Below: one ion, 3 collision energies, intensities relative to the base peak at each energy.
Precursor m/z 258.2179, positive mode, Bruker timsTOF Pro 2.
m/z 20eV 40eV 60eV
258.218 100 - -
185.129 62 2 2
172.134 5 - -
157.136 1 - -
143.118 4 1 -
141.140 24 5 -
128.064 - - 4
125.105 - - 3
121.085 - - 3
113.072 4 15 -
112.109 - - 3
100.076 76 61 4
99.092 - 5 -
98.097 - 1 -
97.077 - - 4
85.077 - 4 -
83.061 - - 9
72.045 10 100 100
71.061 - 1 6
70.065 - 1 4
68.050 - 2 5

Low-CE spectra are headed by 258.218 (C13H28N3O2+); high-CE spectra are headed by 72.045 (C3H6NO+).
{"adduct": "[M+H]+", "formula": "C13H27N3O2", "smiles": "CCC(CO)N1CCN(C(=O)N(CC)CC)CC1"}
